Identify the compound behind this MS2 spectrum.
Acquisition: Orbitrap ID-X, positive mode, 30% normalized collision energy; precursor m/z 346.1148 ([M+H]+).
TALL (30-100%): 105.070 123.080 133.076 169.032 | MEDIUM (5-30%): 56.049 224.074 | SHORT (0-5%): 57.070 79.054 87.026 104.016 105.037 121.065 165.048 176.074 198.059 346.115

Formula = C15H23NO4S2
Smiles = Cc1ccc(C)c(S(=O)(=O)N2CC(S(=O)(=O)CC(C)C)C2)c1
